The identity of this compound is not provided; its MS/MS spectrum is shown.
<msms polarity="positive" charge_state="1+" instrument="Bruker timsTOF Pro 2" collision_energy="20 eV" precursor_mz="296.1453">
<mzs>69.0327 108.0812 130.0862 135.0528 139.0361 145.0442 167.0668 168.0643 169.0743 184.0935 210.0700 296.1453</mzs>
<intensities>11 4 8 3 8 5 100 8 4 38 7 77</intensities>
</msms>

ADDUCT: [M+H]+
FORMULA: C16H19F2NO2
SMILES: O=C(CC1CCOC1)NC(c1cc(F)ccc1F)C1CC1
NAME: N-[cyclopropyl(2,5-difluorophenyl)methyl]-2-(oxolan-3-yl)acetamide
